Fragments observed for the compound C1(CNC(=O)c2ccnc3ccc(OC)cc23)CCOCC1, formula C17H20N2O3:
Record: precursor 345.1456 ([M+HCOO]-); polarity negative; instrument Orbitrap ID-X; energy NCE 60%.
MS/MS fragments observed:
S, >30% | 44.998,128.050 [C9H6N-]
M, 5-30% | 158.060 [C10H8NO-],143.037 [C9H5NO-],130.066 [C9H8N-]
W, <5% | 144.045 [C9H6NO-]
